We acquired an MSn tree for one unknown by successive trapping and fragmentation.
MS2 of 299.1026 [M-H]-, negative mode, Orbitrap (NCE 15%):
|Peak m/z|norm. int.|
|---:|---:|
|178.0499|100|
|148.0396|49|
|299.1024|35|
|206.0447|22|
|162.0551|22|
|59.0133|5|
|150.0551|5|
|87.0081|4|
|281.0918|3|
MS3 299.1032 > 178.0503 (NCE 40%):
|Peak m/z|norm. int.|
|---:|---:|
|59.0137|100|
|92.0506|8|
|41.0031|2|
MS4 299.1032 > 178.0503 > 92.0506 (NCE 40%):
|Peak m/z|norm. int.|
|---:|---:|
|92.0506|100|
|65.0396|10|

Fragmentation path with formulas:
C16H15N2O4- -(C7H7NO)-> C9H8NO3- -(C3H2O3)-> C6H6N-
- Anyone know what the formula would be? C16H16N2O4
- What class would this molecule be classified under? Benzenoids > Benzene and substituted derivatives
- Resolved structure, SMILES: O=C(Nc1ccccc1)C(O)C(O)C(=O)Nc1ccccc1
- Compound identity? 2,3-dihydroxy-N,N'-diphenylbutanediamide
